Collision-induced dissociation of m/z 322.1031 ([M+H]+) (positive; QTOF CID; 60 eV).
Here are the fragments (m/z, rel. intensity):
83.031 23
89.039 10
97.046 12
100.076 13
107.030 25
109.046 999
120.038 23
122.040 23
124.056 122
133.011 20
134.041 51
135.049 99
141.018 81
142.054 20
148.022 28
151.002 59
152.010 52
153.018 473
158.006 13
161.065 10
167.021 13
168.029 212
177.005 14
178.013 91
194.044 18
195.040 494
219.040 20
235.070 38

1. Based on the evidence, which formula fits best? C15H16FN3O2S
2. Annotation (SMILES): CC(=O)NC(C)(C)C(=O)Nc1nc(-c2ccc(F)cc2)cs1
